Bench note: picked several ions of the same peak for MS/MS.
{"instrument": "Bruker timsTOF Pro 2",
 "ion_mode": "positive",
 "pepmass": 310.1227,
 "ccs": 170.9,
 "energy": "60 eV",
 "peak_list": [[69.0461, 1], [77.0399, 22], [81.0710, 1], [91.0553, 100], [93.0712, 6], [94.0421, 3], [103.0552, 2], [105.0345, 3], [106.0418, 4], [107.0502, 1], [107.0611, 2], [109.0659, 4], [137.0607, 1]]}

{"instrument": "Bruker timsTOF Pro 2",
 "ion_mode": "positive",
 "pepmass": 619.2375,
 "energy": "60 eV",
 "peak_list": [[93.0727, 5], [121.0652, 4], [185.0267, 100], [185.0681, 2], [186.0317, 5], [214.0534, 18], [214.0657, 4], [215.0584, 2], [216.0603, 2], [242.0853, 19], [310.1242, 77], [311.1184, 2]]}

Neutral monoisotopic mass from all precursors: 309.1154 from 310.1227 as [M+H]+; 309.1151 from 619.2375 as [2M+H]+.
Q: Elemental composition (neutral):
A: C14H19N3O3S
Q: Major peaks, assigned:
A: from the [M+H]+ precursor, 109.0659 C7H9O+; 93.0712 C7H9+; 91.0553 C7H7+; 77.0399 C6H5+
Q: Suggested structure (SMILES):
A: COc1ccc(C)cc1S(=O)(=O)NCCCn1ccnc1
